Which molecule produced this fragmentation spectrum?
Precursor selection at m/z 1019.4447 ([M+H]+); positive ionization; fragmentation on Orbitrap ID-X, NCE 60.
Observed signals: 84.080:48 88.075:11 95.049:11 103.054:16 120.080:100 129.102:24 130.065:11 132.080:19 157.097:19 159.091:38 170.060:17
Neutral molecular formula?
C49H66N10O10S2
Structure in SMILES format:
CC(O)C(CO)NC(=O)C1CSSCC(NC(=O)C(N)Cc2ccccc2)C(=O)NC(Cc2ccccc2)C(=O)NC(Cc2c[nH]c3ccccc23)C(=O)NC(CCCCN)C(=O)NC(C(C)O)C(=O)N1
Name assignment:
Octreotide
